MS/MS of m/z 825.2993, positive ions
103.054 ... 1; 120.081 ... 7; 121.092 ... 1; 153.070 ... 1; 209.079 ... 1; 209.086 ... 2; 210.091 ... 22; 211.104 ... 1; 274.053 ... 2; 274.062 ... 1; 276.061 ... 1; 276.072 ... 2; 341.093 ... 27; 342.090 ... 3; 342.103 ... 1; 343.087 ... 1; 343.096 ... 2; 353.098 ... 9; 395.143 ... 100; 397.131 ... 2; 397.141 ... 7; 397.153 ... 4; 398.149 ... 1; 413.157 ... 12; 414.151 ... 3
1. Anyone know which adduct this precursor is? [2M+H]+
2. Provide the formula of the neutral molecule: C22H24N2O4S
3. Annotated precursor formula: C44H49N4O8S2+
4. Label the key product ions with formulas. 210.091 C14H12NO+, 120.081 C8H10N+
5. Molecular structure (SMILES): c1cc(C(=O)N(C)c2ccccc2)ccc1S(=O)(=O)N1CC2CC3CC2C1C3O
6. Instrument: Bruker timsTOF Pro 2
7. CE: 60 eV
8. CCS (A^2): 276.8
